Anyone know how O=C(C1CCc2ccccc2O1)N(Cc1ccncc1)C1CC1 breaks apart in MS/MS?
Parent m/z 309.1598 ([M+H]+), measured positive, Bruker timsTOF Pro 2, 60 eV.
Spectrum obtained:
masses: [79.042,80.050,92.050,93.058,105.071,106.066,118.066,119.062,120.082,133.077,148.100]
heights: [13,16,20,100,23,42,22,43,18,43,14]
annotation: ["C5H5N+","C5H6N+","C6H6N+","C6H7N+","C8H9+","C7H8N+","C8H8N+","C7H7N2+","C8H10N+","C8H9N2+","C9H12N2+"]
Ion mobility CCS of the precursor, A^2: 169.3
